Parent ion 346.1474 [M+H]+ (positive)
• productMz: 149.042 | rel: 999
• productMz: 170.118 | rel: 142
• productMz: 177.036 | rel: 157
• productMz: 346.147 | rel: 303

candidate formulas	C17H17F2N5O (0.0 ppm), C19H23NO3S (+0.8 ppm), C9H24FN7O2S2 (-4.5 ppm); 58 CHNOPSFCl formulas within 10 ppm
formula	C19H23NO3S
fragments	177.036 C10H9OS+, 170.118 C9H16NO2+, 149.042 C9H9S+
smiles	O=C(O)C1CCN(C(=O)C2CCSc3ccccc32)C2CCCC12
instrument	Bruker timsTOF Pro 2
collision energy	20 eV
ccs	261.8
